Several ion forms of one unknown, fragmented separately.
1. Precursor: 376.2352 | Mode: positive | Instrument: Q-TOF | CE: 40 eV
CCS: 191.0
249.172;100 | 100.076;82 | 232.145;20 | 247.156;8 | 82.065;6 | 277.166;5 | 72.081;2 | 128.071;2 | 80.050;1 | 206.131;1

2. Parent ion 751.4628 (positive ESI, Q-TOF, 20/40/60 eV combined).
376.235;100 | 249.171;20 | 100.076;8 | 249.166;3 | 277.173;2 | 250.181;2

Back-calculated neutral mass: 375.2279 from 376.2352 as [M+H]+, 375.2278 from 751.4628 as [2M+H]+.
- MolecularFormula: C19H29N5O3
- Peak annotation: from the [M+H]+ precursor, 249.172 C13H21N4O+; 247.156 C13H19N4O+; 232.145 C13H18N3O+; 100.076 C5H10NO+; 82.065 C5H8N+
- Deduced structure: CC1OCCNC1C(=O)N1CCC(c2nccc(N3CCOCC3)n2)CC1
